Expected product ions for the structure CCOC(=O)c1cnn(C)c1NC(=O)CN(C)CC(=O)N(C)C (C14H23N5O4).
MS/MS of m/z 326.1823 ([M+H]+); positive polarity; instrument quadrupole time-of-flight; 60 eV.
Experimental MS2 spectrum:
m/z 81.0450: 0.04 (C4H5N2+)
m/z 82.0292: 0.06 (C4H4NO+)
m/z 86.0604: 0.04 (C4H8NO+)
m/z 108.0562: 0.03 (C5H6N3+)
m/z 109.0400: 0.04 (C5H5N2O+)
m/z 110.0717: 0.02 (C5H8N3+)
m/z 136.0511: 1.00 (C6H6N3O+)
m/z 150.0306: 0.10 (C6H4N3O2+)
CCS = 178.5
